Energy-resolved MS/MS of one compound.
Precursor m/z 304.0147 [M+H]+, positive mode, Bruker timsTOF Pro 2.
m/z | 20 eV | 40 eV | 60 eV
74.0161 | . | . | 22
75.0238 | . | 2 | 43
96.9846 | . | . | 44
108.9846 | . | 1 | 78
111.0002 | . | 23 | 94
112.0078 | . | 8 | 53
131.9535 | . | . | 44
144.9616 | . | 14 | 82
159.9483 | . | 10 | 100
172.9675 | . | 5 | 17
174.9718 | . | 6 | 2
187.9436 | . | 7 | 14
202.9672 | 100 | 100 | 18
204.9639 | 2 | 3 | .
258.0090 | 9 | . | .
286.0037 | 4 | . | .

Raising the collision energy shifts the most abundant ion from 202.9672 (C8H5Cl2O2+) to 159.9483 (C6H2Cl2O+).
1. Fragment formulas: 202.9672 C8H5Cl2O2+, 187.9436 C7H2Cl2O2+, 159.9483 C6H2Cl2O+, 144.9616 C6H3Cl2+, 131.9535 C5H2Cl2+, 112.0078 C6H5Cl+, 111.0002 C6H4Cl+, 108.9846 C6H2Cl+
2. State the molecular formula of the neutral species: C12H11Cl2NO4
3. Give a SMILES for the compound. O=C(O)C1(NC(=O)c2cc(Cl)c(OC)c(Cl)c2)CC1
